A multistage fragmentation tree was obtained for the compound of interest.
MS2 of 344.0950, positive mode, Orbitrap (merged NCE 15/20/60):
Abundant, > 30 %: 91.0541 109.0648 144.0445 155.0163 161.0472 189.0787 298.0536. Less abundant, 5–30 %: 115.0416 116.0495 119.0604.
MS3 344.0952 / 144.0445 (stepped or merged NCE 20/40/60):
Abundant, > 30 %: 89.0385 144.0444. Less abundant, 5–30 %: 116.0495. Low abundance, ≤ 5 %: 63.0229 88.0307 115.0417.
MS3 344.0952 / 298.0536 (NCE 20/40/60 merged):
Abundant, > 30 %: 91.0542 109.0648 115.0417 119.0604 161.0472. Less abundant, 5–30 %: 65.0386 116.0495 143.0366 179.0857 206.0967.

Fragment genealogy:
C18H18NO4S+, minus C9H12O3S gives C9H6NO+
C18H18NO4S+, minus C2H6O gives C16H12NO3S+
{"adduct": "[M+H]+", "formula": "C18H17NO4S", "smiles": "CCOC(=O)c1cc2ccccc2n1S(=O)(=O)c1ccc(C)cc1", "name": "NOD-IN-1"}
